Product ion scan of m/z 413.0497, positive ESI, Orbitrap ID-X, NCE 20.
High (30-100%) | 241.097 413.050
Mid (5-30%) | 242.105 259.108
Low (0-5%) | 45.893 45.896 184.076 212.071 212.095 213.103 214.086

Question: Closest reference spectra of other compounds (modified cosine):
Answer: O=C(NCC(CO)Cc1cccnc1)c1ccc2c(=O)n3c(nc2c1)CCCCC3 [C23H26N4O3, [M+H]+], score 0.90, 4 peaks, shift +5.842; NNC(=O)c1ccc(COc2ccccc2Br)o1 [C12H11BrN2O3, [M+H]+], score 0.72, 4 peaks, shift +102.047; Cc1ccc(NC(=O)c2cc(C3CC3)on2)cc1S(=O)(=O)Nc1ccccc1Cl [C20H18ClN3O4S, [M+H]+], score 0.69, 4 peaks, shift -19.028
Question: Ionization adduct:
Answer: [M+H]+
Question: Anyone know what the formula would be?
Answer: C20H17BrN2O3
Question: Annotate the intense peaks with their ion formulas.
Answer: 259.108 C14H15N2O3+; 242.105 C14H14N2O2+; 241.097 C14H13N2O2+
Question: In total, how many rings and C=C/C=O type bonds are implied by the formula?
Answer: 13
Question: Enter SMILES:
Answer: COc1ccc(C(=O)Nc2cccnc2)cc1COc1ccccc1Br
Question: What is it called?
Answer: 3-[(2-bromophenoxy)methyl]-4-methoxy-N-(3-pyridinyl)benzamide
